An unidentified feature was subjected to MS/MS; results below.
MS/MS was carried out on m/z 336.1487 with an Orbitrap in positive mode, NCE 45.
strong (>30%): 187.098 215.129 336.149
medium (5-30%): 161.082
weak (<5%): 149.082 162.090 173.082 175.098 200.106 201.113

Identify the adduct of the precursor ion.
[M+H]+
Empirical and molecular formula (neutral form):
C15H21N5O2S
Enter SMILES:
N1(c2ncnc3c2ccn3C)CCCC(NS(=O)(=O)C2CC2)C1
